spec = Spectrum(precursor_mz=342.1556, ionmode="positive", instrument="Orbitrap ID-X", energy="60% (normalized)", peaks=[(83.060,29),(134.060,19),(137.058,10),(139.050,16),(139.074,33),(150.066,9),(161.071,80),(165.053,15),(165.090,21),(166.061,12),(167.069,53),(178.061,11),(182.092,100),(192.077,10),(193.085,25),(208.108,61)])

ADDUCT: [M+H]+
NEUTRAL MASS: 341.1488
CANDIDATE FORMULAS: C17H27NO2S2 (0.0 ppm), C17H19N5O3 (-1.4 ppm), C9H21ClFN9O2 (-2.2 ppm); 23 CHNOPSFCl formulas within 5 ppm
FORMULA: C17H19N5O3
FRAGMENTS: 208.108 C10H14N3O2+, 182.092 C8H12N3O2+, 167.069 C7H9N3O2+, 161.071 C9H9N2O+, 139.074 C6H9N3O+
SMILES: COc1cc(OC)nc(N2CCN(c3nc4ccccc4o3)CC2)n1
